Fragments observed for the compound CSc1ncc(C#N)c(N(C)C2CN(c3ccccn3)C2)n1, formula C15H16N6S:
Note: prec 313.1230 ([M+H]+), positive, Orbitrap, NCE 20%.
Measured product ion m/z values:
s (above 30% of base peak) at m/z 133.076, 313.122.
m (5-30%) at m/z 219.070, 265.119.
w (below 5%) at m/z 209.085.
